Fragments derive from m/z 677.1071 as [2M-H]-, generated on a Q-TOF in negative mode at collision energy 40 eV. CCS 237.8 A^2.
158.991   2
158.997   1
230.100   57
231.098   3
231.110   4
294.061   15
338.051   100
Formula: C15H14FNO5S
Precursor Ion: C30H27F2N2O10S2-
Fragments: 294.061 C14H13FNO3S-
Smiles: c1(C(=O)O)cc(F)cc(S(=O)(=O)N(CC)c2cccc(O)c2)c1
